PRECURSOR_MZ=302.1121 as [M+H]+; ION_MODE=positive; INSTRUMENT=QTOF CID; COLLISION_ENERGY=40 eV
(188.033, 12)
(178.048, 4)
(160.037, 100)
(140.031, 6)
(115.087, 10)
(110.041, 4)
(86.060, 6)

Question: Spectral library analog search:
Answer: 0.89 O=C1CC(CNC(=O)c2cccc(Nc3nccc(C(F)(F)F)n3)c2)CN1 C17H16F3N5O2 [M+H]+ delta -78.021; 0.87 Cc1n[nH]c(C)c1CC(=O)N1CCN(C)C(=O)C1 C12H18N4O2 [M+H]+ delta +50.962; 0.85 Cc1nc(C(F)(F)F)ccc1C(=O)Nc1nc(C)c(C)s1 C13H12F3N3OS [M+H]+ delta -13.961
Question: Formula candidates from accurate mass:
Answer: C15H18ClF2NO (+1.1 ppm), C13H14F3N3O2 (+3.4 ppm), C15H21ClFNS (-6.3 ppm), C8H17F2N5O3S (+9.3 ppm), C11H22F2NO2PS (-9.5 ppm); 37 CHNOPSFCl formulas within 10 ppm
Question: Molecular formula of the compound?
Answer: C13H14F3N3O2
Question: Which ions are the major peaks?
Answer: 188.033 C8H5F3NO+, 160.037 C7H5F3N+, 115.087 C5H11N2O+, 86.060 C4H8NO+
Question: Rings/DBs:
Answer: 7
Question: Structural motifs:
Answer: amide; pyridine; trifluoromethyl
Question: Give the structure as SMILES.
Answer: CC1(C(N)=O)CN(C(=O)Cc2cccc(C(F)(F)F)n2)C1
Question: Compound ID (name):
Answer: 3-methyl-1-{2-[6-(trifluoromethyl)pyridin-2-yl]acetyl}azetidine-3-carboxamide
